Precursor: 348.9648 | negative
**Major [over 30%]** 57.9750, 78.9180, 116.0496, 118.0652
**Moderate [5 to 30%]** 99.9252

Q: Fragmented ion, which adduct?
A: [M-H]-
Q: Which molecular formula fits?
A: C14H11BrN2O2S
Q: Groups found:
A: amide, aniline nitrogen, benzene ring, furan, aryl bromide
Q: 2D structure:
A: O=C(NC(=S)N1CCc2ccccc21)c1ccc(Br)o1
Q: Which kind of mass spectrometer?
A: Orbitrap ID-X
Q: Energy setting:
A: NCE 60
